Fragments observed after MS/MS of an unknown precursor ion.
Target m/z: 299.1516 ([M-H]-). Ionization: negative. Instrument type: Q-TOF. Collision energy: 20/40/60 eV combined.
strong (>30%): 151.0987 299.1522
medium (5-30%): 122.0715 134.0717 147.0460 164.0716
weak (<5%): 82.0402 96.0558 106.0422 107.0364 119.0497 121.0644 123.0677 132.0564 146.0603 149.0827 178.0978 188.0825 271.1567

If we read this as [M-H]-, the neutral should be 299.1516 + 1.0073 = 300.1589 Da.
Mass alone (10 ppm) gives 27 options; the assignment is C16H20N4O2, error +0.8 ppm, RDBE 9.
My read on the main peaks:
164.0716 C9H10NO2-, loss of C7H9N3
151.0987 C7H11N4-, loss of C9H8O2
147.0460 C9H7O2-, loss of C7H12N4
134.0717 C7H8N3-, loss of C9H11NO2
122.0715 C6H8N3-, loss of C10H11NO2
Parts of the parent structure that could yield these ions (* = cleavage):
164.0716 *N(*)C(=O)CCc1cccc(O)c1
151.0987 *N1CCCC1c1n[nH]c(C)n1
147.0460 *C(=O)CCc1cccc(O)c1
134.0717 *CCCC(*)c1n[nH]c(C)n1
Everything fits 3-(3-hydroxyphenyl)-1-[(2S)-2-(5-methyl-1H-1,2,4-triazol-3-yl)pyrrolidin-1-yl]propan-1-one, C16H20N4O2, SMILES Cc1nc(C2CCCN2C(=O)CCc2cccc(O)c2)n[nH]1.
